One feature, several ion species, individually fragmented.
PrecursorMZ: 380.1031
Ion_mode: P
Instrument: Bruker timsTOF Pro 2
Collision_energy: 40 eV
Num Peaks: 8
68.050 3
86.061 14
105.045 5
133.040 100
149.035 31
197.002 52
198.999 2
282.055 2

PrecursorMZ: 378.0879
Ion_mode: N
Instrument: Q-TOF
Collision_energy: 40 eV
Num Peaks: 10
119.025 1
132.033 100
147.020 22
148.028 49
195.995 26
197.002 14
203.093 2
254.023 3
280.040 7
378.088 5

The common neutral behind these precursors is 379.0958 from 380.1031 as [M+H]+; 379.0952 from 378.0879 as [M-H]-.
- Formula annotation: C15H17N5O5S
- Fragmentation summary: from the [M-H]- precursor, 280.040 C11H10N3O4S-, 197.002 C7H5N2O3S-, 147.020 C7H3N2O2-
- Enter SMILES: CCc1noc(C2CC(O)CN2S(=O)(=O)c2ccc3[nH]c(=O)[nH]c3c2)n1
